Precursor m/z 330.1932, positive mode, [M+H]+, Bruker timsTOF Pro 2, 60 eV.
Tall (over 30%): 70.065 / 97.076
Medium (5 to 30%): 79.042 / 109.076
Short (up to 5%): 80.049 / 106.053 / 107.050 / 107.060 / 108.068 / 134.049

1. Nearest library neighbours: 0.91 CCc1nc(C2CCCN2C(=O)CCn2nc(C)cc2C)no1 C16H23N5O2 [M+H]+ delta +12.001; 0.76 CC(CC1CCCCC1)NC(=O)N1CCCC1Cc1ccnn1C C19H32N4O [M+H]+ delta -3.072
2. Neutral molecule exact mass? 329.1852
3. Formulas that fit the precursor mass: C12H26F3N5S (-0.5 ppm), C17H23N5O2 (+2.3 ppm), C11H25F2N5O4 (-4.7 ppm), C12H23F4N5O (+6.2 ppm); 27 CHNOPSFCl formulas within 10 ppm
4. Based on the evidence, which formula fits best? C17H23N5O2
5. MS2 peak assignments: 109.076 C6H9N2+; 107.060 C6H7N2+; 97.076 C5H9N2+; 79.042 C5H5N+; 70.065 C4H8N+
6. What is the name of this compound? 1-[2-(5-cyclopropyl-1,2,4-oxadiazol-3-yl)pyrrolidin-1-yl]-3-(3,5-dimethyl-1H-pyrazol-1-yl)propan-1-one
7. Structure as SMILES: Cc1cc(C)n(CCC(=O)N2CCCC2c2noc(C3CC3)n2)n1
